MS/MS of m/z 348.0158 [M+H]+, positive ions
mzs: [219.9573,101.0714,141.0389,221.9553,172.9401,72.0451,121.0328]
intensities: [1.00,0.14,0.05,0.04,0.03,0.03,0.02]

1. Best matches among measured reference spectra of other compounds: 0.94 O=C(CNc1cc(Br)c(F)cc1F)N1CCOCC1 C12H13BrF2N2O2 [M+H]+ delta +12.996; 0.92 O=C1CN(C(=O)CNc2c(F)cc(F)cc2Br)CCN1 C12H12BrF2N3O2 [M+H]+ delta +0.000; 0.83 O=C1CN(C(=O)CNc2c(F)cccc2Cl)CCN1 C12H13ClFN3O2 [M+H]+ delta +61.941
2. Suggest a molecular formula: C12H12BrF2N3O2
3. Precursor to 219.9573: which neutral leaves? C5H8N2O2
4. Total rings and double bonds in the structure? 7
5. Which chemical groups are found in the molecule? amide; lactam; aniline nitrogen; benzene ring; piperazine; aryl fluoride; aryl bromide
6. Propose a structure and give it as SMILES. O=C1CN(C(=O)CNc2cc(Br)c(F)cc2F)CCN1
7. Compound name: 4-{2-[(5-bromo-2,4-difluorophenyl)amino]acetyl}piperazin-2-one
8. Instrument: Bruker timsTOF Pro 2
9. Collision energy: 40 eV
10. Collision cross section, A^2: 171.3
